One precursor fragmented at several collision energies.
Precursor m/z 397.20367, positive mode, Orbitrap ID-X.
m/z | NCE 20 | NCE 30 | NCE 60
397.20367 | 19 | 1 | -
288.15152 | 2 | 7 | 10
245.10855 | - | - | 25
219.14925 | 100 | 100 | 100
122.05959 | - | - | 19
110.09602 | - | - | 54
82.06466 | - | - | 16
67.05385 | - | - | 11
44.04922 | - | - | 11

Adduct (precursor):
[M+H]+
MS2 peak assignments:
245.10855 C14H14FN2O+; 219.14925 C13H19N2O+; 122.05959 C7H8NO+; 110.09602 C7H12N+; 82.06466 C5H8N+; 67.05385 C5H7+; 44.04922 C2H6N+
Determine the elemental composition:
C22H25FN4O2
What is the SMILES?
c1(CN2CCC(Cn3c(C)nc4cc(F)ccc4c3=O)CC2)cc(C2CC2)on1
